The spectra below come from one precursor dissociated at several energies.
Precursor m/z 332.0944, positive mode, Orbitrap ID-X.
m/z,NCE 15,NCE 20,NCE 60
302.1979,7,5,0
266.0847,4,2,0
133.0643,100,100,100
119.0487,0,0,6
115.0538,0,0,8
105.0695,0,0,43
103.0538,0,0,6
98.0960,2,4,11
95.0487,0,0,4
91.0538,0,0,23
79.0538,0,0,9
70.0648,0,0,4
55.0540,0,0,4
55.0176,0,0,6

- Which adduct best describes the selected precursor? [M+H]+
- Major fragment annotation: 133.0643 C9H9O+; 105.0695 C8H9+; 91.0538 C7H7+
- Provide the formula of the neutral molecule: C17H17NO4S
- Putative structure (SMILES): O=C(CC1OCCc2ccccc21)NS(=O)(=O)c1ccccc1
